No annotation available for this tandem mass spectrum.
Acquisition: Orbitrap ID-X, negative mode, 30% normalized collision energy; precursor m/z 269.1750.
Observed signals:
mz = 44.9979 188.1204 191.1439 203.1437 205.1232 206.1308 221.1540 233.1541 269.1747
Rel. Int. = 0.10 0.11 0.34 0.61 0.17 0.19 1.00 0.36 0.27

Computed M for [M-H]-: 269.1750 + 1.0073 = 270.1823
Neutral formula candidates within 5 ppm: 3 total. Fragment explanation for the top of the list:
C16H27FS +1.9 ppm, 0%
C8H23FN6O3 +2.6 ppm, 28%
C15H26O4 -3.1 ppm, 57%
Record: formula C15H26O4; mass accuracy -3.1 ppm; RDBE 3; chosen by fragment support.
So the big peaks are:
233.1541 C15H21O2-, loss of two waters (H4O2)
221.1540 C14H21O2-, loss of CH4O2
206.1308 C13H18O2-, loss of C2H7O2
205.1232 C13H17O2-, loss of C2H8O2
203.1437 C14H19O-, loss of CH6O3
191.1439 C13H19O-, loss of C2H6O3
188.1204 C13H16O-, loss of C2H9O3
Which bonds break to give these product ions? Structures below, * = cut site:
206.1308 *C1=CC(O)C2C(C)(C)CCCC2(C)C1(*)O
205.1232 *C1=CC(O)C2C(C)(C)CCCC2(C)C1(*)O
The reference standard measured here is 12-Hydroxy-6-epi-albrassitriol, C15H26O4, CC1(C)CCCC2(C)C1C(O)C=C(CO)C2(O)CO.
